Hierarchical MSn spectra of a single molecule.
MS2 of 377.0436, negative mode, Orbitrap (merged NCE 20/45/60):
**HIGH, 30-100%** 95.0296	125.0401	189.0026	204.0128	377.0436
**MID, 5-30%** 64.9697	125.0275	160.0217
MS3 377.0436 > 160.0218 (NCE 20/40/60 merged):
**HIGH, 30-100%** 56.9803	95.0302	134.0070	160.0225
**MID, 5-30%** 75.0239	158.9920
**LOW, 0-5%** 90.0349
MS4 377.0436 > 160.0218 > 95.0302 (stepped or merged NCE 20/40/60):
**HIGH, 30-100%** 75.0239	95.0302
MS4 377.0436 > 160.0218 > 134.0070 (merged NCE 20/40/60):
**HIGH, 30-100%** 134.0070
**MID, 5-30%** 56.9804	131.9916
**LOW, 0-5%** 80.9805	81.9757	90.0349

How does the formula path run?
C17H14FN2O3S2- -(C8H8FNO3S)-> C9H6NS- -(C2H2)-> C7H4NS-
1. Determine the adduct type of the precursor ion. [M-H]-
2. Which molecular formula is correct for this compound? C17H15FN2O3S2
3. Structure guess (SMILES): COc1ccc(F)cc1S(=O)(=O)NCc1cccnc1-c1ccsc1
